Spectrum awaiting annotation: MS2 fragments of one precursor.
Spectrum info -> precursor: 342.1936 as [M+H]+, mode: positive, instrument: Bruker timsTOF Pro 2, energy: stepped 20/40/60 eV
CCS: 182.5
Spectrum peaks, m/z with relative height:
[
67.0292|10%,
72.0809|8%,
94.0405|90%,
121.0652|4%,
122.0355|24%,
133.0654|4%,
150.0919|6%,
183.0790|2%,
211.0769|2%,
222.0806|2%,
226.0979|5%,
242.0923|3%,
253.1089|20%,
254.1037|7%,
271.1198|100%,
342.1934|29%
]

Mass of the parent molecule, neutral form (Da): 341.1852
Precursor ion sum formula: C18H24N5O2+
Formula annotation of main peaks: 271.1198 C14H15N4O2+; 254.1037 C13H12N5O+; 253.1089 C14H13N4O+; 226.0979 C13H12N3O+; 150.0919 C9H12NO+; 122.0355 C5H4N3O+; 94.0405 C4H4N3+; 72.0809 C4H10N+
Give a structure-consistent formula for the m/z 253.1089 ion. C14H13N4O+
What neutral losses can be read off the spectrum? C4H9N (pyrrolidine) to 271.1198
What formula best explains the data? C18H23N5O2
Index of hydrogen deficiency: 10
Functional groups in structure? amide; methoxy; tertiary amine; aniline nitrogen; benzene ring; pyrrolidine
Canonical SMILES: COc1cccc(C(CNC(=O)c2nccnc2N)N2CCCC2)c1
